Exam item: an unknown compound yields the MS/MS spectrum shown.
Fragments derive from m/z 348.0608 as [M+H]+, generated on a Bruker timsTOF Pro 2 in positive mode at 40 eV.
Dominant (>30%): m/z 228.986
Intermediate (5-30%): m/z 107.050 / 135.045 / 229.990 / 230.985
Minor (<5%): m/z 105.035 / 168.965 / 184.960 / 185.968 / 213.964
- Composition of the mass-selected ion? C14H20BrFNO3+
- Which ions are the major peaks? 228.986 C9H10BrO2+; 185.968 C7H7BrO+; 107.050 C7H7O+
- Which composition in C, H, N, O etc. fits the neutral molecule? C14H19BrFNO3
- Rings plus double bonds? 5
- Functional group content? alcohol, methoxy, tertiary amine, benzene ring, pyrrolidine, aryl bromide
- Tentative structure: COc1ccc(CN2CC(F)CC2CO)c(Br)c1OC
